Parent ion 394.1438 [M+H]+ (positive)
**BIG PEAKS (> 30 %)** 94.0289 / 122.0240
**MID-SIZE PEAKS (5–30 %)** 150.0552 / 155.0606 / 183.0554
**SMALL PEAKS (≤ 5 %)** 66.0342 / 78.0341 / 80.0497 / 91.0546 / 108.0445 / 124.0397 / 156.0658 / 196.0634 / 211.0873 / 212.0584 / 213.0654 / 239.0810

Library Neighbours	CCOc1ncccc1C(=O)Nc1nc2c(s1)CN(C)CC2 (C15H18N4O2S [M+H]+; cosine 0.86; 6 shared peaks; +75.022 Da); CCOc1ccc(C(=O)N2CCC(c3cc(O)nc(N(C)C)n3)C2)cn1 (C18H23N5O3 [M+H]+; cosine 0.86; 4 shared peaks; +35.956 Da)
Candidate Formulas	C18H23N3O5S (+1.7 ppm), C21H19F4NO2 (+3.4 ppm), C13H29FNO7PS (-5.4 ppm), C14H29ClFNO6S (-5.8 ppm); 128 CHNOPSFCl formulas within 10 ppm
Formula	C18H23N3O5S
Precursor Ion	C18H24N3O5S+
Fragments	150.0552 C8H8NO2+; 124.0397 C6H6NO2+; 122.0240 C6H4NO2+; 94.0289 C5H4NO+; 66.0342 C4H4N+
Smiles	c1ccnc(OCC)c1C(=O)Nc1ccc(OCC)c(S(=O)(=O)N(C)C)c1
Instrument	Bruker timsTOF Pro 2
Collision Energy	60 eV
Ccs	183.2
